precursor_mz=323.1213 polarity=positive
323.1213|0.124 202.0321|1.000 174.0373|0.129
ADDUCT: [M+H]+
FORMULA: C19H18N2OS
FRAGMENTS: 202.0321 C11H8NOS+; 174.0373 C10H8NS+
SMILES: c1ccc2cccnc2c1SCC(=O)Nc1c(C)cccc1C
NAME: N-(2,6-dimethylphenyl)-2-(8-quinolinylsulfanyl)acetamide
INSTRUMENT: Orbitrap ID-X
COLLISION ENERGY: 20% (normalized)
